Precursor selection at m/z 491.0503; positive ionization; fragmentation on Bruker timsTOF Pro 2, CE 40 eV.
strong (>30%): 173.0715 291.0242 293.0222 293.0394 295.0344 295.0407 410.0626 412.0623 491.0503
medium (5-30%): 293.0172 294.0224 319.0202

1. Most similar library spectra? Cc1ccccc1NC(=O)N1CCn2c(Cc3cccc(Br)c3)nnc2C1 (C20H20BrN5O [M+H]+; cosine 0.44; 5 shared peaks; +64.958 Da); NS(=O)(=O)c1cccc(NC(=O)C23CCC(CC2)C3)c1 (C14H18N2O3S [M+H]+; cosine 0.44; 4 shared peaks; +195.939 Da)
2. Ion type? [M+H]+
3. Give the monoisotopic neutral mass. 490.0423
4. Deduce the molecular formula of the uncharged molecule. C19H19BrN6O3S
5. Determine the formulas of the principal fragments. 293.0394 C12H14BrN4+, 291.0242 C12H12BrN4+, 173.0715 C10H9N2O+
6. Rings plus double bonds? 13
7. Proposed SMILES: Brc1cccc(Cc2nnc3n2CCN(C(=O)Nc2ccc(S(N)(=O)=O)cc2)C3)c1
